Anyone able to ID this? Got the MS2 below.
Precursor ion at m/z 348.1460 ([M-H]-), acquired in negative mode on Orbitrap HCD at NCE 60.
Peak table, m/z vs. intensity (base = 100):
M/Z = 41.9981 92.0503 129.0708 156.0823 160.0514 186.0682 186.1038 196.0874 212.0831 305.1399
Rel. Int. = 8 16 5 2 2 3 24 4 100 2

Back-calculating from [M-H]-, 348.1460 + 1.0073 yields a neutral mass of 349.1533 Da.
5 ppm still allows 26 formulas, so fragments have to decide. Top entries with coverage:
C19H19N5O2 -1.7 ppm, 100%
C10H21FN9O2P -2.0 ppm, 100%
C16H20FN5O3 -5.0 ppm, 99%
Tied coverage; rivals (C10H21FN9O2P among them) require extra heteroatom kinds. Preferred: C19H19N5O2, -1.7 ppm, RDBE 13.
Formulas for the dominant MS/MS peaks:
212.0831 C12H10N3O-, loss of C7H8N2O
196.0874 C12H10N3-, loss of C7H8N2O2
186.1038 C11H12N3-, loss of C8H6N2O2
92.0503 C6H6N-, loss of C13H12N4O2
41.9981 CNO-, loss of C18H18N4O; cyanate
Explained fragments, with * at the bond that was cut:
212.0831 *C(=O)Nc1cc(-c2cc(C)cc(C)c2)[nH]n1
186.1038 *Nc1cc(-c2cc(C)cc(C)c2)[nH]n1
92.0503 *Nc1ccc(*)cc1
The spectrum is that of 4-(carbamoylamino)-N-[3-(3,5-dimethylphenyl)-1H-pyrazol-5-yl]benzamide, C19H19N5O2, SMILES Cc1cc(C)cc(-c2cc(NC(=O)c3ccc(NC(N)=O)cc3)n[nH]2)c1.
